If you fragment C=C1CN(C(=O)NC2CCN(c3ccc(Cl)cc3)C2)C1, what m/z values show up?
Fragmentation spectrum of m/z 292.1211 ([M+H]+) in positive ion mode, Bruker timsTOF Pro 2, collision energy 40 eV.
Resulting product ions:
**STRONG** 180.058
**MEDIUM** 111.000, 117.058, 138.011, 140.027, 178.043, 195.033, 223.064
**WEAK** 130.066, 143.074, 144.081, 145.089, 152.027
CCS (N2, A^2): 168.4
